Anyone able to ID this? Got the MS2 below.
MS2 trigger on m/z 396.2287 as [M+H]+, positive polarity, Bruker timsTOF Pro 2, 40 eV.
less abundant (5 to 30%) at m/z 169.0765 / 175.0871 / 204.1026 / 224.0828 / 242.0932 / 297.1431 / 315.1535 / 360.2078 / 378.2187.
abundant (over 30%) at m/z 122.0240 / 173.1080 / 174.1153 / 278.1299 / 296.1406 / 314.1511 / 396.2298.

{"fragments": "314.1511 C17H20N3O3+, 296.1406 C17H18N3O2+, 278.1299 C17H16N3O+, 173.1080 C11H13N2+, 122.0240 C6H4NO2+", "formula": "C23H29N3O3", "rdbe": "11", "smiles": "O=C(Nc1ccccc1N1CCC(O)CC1)c1ccnc(OC2CCCCC2)c1", "name": "2-(cyclohexyloxy)-N-[2-(4-hydroxypiperidin-1-yl)phenyl]pyridine-4-carboxamide"}
